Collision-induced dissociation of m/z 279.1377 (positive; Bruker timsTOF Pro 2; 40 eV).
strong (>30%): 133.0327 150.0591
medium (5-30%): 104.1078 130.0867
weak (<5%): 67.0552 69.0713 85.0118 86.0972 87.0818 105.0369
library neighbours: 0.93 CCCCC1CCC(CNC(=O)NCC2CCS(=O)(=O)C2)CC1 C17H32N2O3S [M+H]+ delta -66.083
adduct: [M+H]+
candidate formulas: C11H22N2O4S (+1.4 ppm), C11H20ClFN4O (-2.0 ppm), C13H23ClO4 (+7.0 ppm); 24 CHNOPSFCl formulas within 10 ppm
formula: C11H22N2O4S
smiles: C1CCS(=O)(=O)CC1NC(=O)NC(CO)C(C)C
